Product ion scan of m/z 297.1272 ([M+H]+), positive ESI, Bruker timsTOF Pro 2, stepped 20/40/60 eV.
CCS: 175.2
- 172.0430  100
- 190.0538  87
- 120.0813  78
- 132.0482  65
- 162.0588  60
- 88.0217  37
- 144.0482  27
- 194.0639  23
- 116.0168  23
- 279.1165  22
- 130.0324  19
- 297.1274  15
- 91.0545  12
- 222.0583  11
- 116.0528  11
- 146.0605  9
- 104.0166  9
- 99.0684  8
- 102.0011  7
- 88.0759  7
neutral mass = 296.1195
candidate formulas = C14H17F5O (-0.1 ppm), C14H20N2O3S (+1.6 ppm), C10H19F2N4O2P (-4.9 ppm); 34 CHNOPSFCl formulas within 10 ppm
formula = C14H20N2O3S
groups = amide; alcohol; thioether; benzene ring
smiles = Cc1ccc(NC(=O)CSCC(=O)NCCCO)cc1
